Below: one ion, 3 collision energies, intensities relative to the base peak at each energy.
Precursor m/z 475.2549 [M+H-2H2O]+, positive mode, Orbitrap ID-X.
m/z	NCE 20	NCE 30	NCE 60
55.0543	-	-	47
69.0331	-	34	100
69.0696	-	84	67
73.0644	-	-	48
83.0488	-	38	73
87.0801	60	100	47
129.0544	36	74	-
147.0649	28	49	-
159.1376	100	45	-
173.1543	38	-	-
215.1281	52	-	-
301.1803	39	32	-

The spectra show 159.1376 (C9H19O2+) as the strongest signal at low energy, with 69.0331 (C4H5O+) taking its place at high energy.
- Annotate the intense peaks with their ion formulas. 215.1281 C11H19O4+, 173.1543 C10H21O2+, 159.1376 C9H19O2+, 147.0649 C6H11O4+, 129.0544 C6H9O3+, 87.0801 C5H11O+, 83.0488 C5H7O+, 73.0644 C4H9O+
- Elemental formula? C23H42O12
- What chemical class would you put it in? Depsipeptides
- Inferred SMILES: CCC(C)C(O)C(=O)OC(C(=O)OC(C(=O)OCC(O)C(O)C(O)C(O)CO)C(C)CC)C(C)C
